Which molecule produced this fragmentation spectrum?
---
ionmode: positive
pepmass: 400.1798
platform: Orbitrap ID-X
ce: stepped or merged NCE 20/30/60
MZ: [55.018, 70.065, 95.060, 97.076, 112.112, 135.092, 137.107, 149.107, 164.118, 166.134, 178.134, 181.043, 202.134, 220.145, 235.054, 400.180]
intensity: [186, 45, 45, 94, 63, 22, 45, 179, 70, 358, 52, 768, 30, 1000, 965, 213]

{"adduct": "[M+H]+", "formula": "C20H25N5O2S", "smiles": "C1(c2cc(C)[nH]n2)CCCN(C(=O)CCn2cnc3sc(C)c(C)c3c2=O)C1"}
